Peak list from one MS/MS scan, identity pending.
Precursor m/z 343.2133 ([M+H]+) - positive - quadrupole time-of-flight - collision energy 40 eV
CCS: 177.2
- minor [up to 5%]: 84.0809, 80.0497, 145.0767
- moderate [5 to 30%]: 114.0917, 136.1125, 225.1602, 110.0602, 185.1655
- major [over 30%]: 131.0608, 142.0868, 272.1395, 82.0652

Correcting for [M+H]+, the parent compound comes out at 343.2133 - 1.0073 = 342.2060 Da.
There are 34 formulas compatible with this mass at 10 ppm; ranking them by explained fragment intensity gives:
C19H26N4O2 +1.3 ppm, 100%
C12H23FN10O +5.8 ppm, 61%
C9H24F2N10O2 +2.5 ppm, 59%
Result: C19H26N4O2 explains the most MS/MS signal at +1.3 ppm, RDBE 9.
Product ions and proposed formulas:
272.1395 C15H18N3O2+, loss of pyrrolidine (C4H9N)
225.1602 C12H21N2O2+, loss of C7H6N2
185.1655 C10H21N2O+, loss of C9H6N2O
142.0868 C7H12NO2+, loss of C12H15N3
136.1125 C9H14N+, loss of C10H13N3O2
131.0608 C8H7N2+, loss of C11H20N2O2
114.0917 C6H12NO+, loss of C13H15N3O
110.0602 C6H8NO+, loss of C13H19N3O
82.0652 C5H8N+, loss of C14H19N3O2
Possible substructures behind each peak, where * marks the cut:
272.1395 *CC1CC(OC)CN1C(=O)Cn1ncc2ccccc21
225.1602 *CC(=O)N1CC(OC)CC1CN1CCCC1
185.1655 *N1CC(OC)CC1CN1CCCC1
131.0608 *Cn1ncc2ccccc21
Identified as COC1CC(CN2CCCC2)N(C(=O)Cn2ncc3ccccc32)C1 (molecular formula C19H26N4O2).
